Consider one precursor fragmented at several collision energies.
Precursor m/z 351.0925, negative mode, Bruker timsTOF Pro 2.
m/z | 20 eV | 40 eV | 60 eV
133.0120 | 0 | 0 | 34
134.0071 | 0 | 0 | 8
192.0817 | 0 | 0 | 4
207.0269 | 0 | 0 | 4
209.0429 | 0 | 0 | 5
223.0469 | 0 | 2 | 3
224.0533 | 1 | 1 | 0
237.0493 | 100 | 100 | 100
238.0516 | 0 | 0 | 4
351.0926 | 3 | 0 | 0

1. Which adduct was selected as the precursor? [M-H]-
2. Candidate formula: C18H16N4O2S
3. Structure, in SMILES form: NC(=O)NC(=O)CCSc1nnc(-c2ccccc2)c2ccccc12
